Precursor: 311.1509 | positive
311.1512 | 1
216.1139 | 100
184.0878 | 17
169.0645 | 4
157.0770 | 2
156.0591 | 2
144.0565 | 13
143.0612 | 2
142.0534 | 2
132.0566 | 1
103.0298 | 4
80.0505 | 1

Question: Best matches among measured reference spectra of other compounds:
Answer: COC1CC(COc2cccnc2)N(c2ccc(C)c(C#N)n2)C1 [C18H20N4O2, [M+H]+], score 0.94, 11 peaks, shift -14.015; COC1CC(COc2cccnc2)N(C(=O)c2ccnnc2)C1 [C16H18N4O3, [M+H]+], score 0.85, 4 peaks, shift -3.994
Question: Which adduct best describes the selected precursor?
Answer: [M+H]+
Question: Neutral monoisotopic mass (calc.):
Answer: 310.1430
Question: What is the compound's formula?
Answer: C17H18N4O2
Question: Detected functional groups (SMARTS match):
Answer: methoxy, nitrile, pyridine, pyrrolidine
Question: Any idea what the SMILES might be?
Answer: COC1CC(COc2cccnc2)N(c2cccc(C#N)n2)C1
Question: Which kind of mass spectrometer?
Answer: Bruker timsTOF Pro 2
Question: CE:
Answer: stepped 20/40/60 eV
Question: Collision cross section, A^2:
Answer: 168.5
